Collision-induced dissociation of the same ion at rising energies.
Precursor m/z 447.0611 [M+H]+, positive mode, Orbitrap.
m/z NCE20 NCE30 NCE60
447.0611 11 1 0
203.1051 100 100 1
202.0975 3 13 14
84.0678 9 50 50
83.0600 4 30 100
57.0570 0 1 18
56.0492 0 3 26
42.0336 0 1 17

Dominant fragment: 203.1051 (C11H13N3O+) at low energy, 83.0600 (C4H7N2+) at high energy.
fragments	203.1051 C11H13N3O+; 202.0975 C11H12N3O+; 84.0678 C4H8N2+; 83.0600 C4H7N2+
formula	C19H18N4O3S3
smiles	CSc1nc2ccc(S(=O)(=O)Nc3c(C)n(C)n(-c4ccccc4)c3=O)cc2s1
